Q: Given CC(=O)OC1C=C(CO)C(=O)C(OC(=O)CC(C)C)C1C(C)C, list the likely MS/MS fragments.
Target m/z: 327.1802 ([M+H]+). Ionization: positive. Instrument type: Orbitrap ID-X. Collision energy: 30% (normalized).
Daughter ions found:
'57.0696' '22', '81.0336' '4', '85.0645' '13', '95.0488' '8', '109.1010' '5', '119.0856' '5', '123.0439' '40', '137.0960' '15', '147.0801' '4', '165.0911' '100', '207.1023' '4'
